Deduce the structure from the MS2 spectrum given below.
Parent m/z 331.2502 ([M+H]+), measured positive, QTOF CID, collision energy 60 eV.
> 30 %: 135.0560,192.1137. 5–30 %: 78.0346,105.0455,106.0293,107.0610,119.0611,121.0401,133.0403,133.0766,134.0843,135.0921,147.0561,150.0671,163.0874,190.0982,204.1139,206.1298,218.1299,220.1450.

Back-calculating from [M+H]+, 331.2502 - 1.0073 yields a neutral mass of 330.2429 Da.
Candidates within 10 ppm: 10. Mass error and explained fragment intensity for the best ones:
C19H30N4O +2.9 ppm, 100%
C9H28F2N10O +4.1 ppm, 6%
C19H38S2 +4.3 ppm, 0%
C14H30F4N4 +6.9 ppm, 2%
C12H27FN10 +7.6 ppm, 22%
Under C19H30N4O, m/z 135.0560 reads as C7H7N2O+; under C12H27FN10 it has no valid formula.
Taking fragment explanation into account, C19H30N4O ranks highest (+2.9 ppm; RDBE 7).
Here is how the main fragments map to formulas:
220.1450 C12H18N3O+, loss of C7H13N
192.1137 C10H14N3O+, loss of C9H17N
150.0671 C7H8N3O+, loss of C12H23N
135.0560 C7H7N2O+, loss of C12H24N2
133.0403 C7H5N2O+, loss of C12H26N2
107.0610 C6H7N2+, loss of C13H24N2O
78.0346 C5H4N+, loss of C14H27N3O
Taken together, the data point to CCCNC(=O)c1ccc(N2CCCN(C3CCCC3)CC2)nc1 (C19H30N4O).
